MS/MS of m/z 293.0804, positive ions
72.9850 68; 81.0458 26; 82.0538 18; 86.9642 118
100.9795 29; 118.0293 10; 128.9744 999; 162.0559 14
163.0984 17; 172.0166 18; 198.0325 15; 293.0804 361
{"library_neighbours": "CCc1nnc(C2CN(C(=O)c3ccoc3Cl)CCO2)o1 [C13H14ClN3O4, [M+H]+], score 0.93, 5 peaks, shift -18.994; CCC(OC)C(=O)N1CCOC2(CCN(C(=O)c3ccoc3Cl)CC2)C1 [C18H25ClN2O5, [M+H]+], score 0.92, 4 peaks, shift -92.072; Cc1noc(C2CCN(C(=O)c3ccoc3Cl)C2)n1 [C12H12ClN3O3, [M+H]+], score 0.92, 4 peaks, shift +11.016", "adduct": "[M+H]+", "candidate_formulas": "C13H13ClN4O2 (+1.4 ppm), C9H19F2O4PS (+7.4 ppm), C6H18ClFN6S2 (+8.3 ppm); 58 CHNOPSFCl formulas within 10 ppm", "formula": "C13H13ClN4O2", "fragments": "128.9744 C5H2ClO2+, 72.9850 C3H2Cl+", "smiles": "O=C(c1ccoc1Cl)N1CCN(c2cnccn2)CC1", "instrument": "Bruker timsTOF Pro 2", "collision_energy": "20/40/60 eV combined", "ccs": "162.2"}
